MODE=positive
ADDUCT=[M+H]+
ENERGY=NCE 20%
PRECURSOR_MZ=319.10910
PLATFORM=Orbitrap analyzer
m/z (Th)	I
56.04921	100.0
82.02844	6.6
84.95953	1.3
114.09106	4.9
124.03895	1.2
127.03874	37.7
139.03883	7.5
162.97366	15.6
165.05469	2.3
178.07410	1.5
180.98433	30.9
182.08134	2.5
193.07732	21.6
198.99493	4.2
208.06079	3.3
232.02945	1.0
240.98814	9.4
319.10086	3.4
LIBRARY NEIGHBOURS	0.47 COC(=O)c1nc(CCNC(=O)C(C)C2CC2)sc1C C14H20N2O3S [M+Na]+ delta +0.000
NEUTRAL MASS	318.1016
FORMULA	C16H15FN2O4
FRAGMENTS	208.06079 C10H10NO4+, 193.07732 C10H10FN2O+, 139.03883 C7H7O3+, 127.03874 C6H7O3+, 82.02844 C4H4NO+, 56.04921 C3H6N+
RDBE	10
SMILES	Cc1cc(OC2CN(C(=O)Nc3ccccc3F)C2)cc(=O)o1
